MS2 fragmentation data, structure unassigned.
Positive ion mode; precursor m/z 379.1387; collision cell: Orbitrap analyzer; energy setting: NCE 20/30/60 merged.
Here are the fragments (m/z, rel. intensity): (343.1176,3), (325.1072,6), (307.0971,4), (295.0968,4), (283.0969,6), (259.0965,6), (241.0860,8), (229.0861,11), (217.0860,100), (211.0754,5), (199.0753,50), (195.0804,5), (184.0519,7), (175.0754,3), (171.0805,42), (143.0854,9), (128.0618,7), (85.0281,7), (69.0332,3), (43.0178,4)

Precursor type [M+H]+; M(neutral) = 379.1387 - 1.0073 = 378.1314 Da.
63 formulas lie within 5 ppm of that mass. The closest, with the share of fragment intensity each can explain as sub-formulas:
C19H22O8 -0.1 ppm, 92%
C10H24FN4O8P -0.4 ppm, 91%
C14H19N8O3P -0.9 ppm, 91%
C10H16F2N10O4 -2.6 ppm, 92%
Parsimony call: C19H22O8 (-0.1 ppm, RDBE 9) beats C10H16F2N10O4, which covers the fragments equally but needs more heteroatom kinds.
Fragment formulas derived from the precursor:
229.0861 C14H13O3+, loss of C5H10O5
217.0860 C13H13O3+, loss of an anhydrohexose (C6H10O5)
199.0753 C13H11O2+, loss of a hexose (C6H12O6)
171.0805 C12H11O+, loss of C7H12O7
143.0854 C11H11+, loss of C8H12O8
Product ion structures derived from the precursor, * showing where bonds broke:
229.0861 *C(*)Oc1c(C(C)=O)c(C)cc2cccc(O)c12
217.0860 *Oc1c(C(C)=O)c(C)cc2cccc(O)c12
199.0753 *c1c(C(C)=O)c(C)cc2cccc(O)c12
The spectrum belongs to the C19H22O8 compound C1(Oc2c(C(C)=O)c(C)cc3cccc(O)c23)OC(CO)C(O)C(O)C1O.
